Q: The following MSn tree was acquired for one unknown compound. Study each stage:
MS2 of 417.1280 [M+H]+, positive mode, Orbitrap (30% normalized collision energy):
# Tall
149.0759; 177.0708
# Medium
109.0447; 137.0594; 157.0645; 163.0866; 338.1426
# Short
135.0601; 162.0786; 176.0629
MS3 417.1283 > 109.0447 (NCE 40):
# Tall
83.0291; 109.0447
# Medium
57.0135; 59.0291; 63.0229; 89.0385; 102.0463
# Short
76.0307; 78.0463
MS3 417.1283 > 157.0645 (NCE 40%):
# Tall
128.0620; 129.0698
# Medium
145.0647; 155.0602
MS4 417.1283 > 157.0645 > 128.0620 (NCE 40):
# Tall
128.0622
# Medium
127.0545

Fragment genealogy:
C21H22FN2O4S+ -(C14H16N2O4S)-> C7H6F+
- What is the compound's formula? C21H21FN2O4S
- Propose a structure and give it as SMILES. C(c1ccc(S(C)(=O)=O)c(OC)c1)c1noc(C2(Cc3ccccc3F)CC2)n1
